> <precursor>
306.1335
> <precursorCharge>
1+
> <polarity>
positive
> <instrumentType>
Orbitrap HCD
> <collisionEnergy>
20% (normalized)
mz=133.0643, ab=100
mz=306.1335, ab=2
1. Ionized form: [M+H]+
2. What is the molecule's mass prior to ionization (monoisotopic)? 305.1263
3. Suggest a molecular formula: C16H19NO5
4. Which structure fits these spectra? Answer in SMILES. O=C(O)CC1COCCN1C(=O)C1OCCc2ccccc21
